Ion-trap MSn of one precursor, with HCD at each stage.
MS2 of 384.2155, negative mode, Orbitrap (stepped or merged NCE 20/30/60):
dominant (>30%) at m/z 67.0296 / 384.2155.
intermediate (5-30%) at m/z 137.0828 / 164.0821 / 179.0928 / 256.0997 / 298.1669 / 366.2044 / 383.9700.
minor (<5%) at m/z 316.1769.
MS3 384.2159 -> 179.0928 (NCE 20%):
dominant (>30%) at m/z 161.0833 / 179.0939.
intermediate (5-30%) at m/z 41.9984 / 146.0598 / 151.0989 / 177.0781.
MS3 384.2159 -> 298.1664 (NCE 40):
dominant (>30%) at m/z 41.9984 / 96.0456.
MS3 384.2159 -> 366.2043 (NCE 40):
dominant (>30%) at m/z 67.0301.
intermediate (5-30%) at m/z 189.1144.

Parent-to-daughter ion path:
C19H26N7O2- -(C11H15N3O)-> C8H11N4O-
C19H26N7O2- -(C3H6N2O)-> C16H20N5O-
C19H26N7O2- -(H2O)-> C19H24N7O-
- State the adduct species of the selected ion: [M-H]-
- Assigned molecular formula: C19H27N7O2
- SMILES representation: CN(C)c1cc(N2CC(O)CC2CNC(=O)C2CC(n3ccnc3)C2)ncn1
